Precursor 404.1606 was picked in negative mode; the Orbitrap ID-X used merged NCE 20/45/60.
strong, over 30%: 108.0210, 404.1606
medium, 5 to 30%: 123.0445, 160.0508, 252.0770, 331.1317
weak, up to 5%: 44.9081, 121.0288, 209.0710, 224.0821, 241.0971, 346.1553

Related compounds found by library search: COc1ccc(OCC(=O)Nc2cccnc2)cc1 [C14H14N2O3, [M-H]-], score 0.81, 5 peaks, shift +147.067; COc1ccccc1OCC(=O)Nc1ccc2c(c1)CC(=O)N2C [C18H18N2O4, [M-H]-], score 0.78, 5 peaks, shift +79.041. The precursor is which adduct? [M-H]-. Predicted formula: C23H23N3O4. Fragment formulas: 346.1553 C21H20N3O2-, 252.0770 C14H10N3O2-, 241.0971 C14H13N2O2-, 160.0508 C8H6N3O-, 123.0445 C7H7O2-. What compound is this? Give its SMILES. COc1ccc(OCC(=O)Nc2c(C#N)c(C)c(C)n2-c2ccc(OC)cc2)cc1.
